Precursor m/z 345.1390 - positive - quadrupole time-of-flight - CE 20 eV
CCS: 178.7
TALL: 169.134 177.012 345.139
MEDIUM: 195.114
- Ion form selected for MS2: [M+H]+
- What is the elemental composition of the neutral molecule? C17H20N4O2S
- What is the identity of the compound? 1-{1-[3-(thiophen-3-yl)-1H-pyrazole-4-carbonyl]piperidin-4-yl}pyrrolidin-2-one
- What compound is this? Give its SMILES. O=C(c1c[nH]nc1-c1ccsc1)N1CCC(N2CCCC2=O)CC1
